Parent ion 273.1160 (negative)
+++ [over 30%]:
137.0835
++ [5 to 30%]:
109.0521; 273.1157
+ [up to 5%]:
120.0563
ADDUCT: [M-H]-
FORMULA: C14H15FN4O
FRAGMENTS: 137.0835 C6H9N4-, 120.0563 C6H6N3-, 109.0521 C4H5N4-
GROUPS: amide; benzene ring; aryl fluoride
SMILES: C1CCC1(NC(=O)Cc1ccc(F)cc1)c1nnc[nH]1
INSTRUMENT: Bruker timsTOF Pro 2
COLLISION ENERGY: 20 eV
CCS: 167.2
